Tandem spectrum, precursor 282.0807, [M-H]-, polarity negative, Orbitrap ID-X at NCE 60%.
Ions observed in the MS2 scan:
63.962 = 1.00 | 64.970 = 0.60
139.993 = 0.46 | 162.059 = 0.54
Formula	C13H17NO4S
Smiles	CC1CCCN(S(=O)(=O)c2ccc(C(=O)O)cc2)C1
